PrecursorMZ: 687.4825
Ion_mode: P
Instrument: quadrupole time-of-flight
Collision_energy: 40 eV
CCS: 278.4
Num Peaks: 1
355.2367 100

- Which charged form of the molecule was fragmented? [2M+Na]+
- Elemental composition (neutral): C20H32N2O2
- Peak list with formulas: 355.2367 C20H32N2NaO2+
